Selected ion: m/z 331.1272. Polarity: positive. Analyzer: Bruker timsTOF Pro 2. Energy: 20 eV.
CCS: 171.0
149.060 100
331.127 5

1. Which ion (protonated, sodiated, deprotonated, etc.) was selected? [M+H]+
2. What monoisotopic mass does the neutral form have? 330.1191
3. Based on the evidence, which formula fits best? C15H17F3N2O3
4. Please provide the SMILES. COc1cc(C(=O)N2CC(C(N)=O)C(C(F)(F)F)C2)ccc1C
